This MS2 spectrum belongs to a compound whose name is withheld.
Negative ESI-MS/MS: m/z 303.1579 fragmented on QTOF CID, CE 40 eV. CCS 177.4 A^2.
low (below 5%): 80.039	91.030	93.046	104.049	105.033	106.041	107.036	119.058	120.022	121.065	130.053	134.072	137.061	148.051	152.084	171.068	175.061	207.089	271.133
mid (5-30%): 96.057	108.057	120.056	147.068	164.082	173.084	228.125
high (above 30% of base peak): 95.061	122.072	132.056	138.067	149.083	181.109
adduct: [M-H]-
formula: C14H20N6O2
smiles: C1(OC)CC(c2nc(C)n[nH]2)N(C(=O)c2cc(CC)n[nH]2)C1
